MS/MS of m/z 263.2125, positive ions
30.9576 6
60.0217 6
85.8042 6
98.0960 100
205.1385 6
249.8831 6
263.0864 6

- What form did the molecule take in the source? [M+H-H2O]+
- Proposed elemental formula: C16H28N2O2
- Notes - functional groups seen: alcohol; urea
- Predicted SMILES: C1CC(CNC(=O)N(C)CC2(O)CCC2)(C2CCC2)C1
- MS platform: Bruker timsTOF Pro 2
- CE: 40 eV
- CCS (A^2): 165.0
